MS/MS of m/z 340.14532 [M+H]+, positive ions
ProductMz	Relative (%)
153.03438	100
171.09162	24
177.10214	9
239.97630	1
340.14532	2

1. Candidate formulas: C19H18FN3O2 (-0.8 ppm), C13H23ClF5NO (-2.3 ppm), C15H27Cl2NO3 (+3.7 ppm); 27 CHNOPSFCl formulas within 5 ppm
2. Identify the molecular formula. C19H18FN3O2
3. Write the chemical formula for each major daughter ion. 171.09162 C11H11N2+; 153.03438 C8H6FO2+
4. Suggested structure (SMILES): COc1ccc(C(=O)NCCc2ccn(-c3ccccc3)n2)c(F)c1
5. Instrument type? Orbitrap ID-X
6. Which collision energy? NCE 30%
